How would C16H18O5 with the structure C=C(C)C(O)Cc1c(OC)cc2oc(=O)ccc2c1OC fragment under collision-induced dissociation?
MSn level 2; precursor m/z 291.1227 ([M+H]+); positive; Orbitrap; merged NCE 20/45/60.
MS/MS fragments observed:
174.0676 86
177.0544 45
190.0623 41
191.0702 202
205.0495 359
219.0652 259
220.0731 210
291.1229 999
